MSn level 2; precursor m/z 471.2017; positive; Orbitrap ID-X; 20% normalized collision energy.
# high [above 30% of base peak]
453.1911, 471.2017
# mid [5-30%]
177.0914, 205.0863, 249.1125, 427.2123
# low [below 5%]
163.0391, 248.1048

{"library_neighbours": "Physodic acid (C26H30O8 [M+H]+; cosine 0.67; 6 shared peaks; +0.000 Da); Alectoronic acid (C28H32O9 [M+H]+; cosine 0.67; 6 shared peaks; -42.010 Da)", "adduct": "[M+H]+", "candidate_formulas": "C26H30O8 (+0.8 ppm), C16H28F2N6O8 (+1.6 ppm), C19H27F5N4O4 (-1.8 ppm), C13H33Cl2FN8O5 (+2.0 ppm), C27H31FO4S (+3.6 ppm); 126 CHNOPSFCl formulas within 5 ppm", "formula": "C26H30O8", "class": "Phenylpropanoids and polyketides / Isocoumarins and derivatives", "smiles": "CCCCCc1c(Oc2cc(O)cc3cc(CCCCC)oc(=O)c23)c(O)cc(O)c1C(=O)O"}
